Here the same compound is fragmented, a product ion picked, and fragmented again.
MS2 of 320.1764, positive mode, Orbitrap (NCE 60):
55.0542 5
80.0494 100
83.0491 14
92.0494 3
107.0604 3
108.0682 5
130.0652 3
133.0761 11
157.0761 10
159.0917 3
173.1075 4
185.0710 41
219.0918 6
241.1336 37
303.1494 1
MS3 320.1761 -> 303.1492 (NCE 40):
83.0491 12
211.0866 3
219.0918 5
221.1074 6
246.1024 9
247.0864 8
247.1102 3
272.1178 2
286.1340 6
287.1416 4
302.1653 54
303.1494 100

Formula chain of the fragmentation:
C20H22N3O+ -(H3N)-> C20H19N2O+
- Ion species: [M+H]+
- Which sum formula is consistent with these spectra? C20H21N3O
- Molecular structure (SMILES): CC1(C)CC(=O)C2=C(C1)Nc1ccccc1NC2c1ccccn1
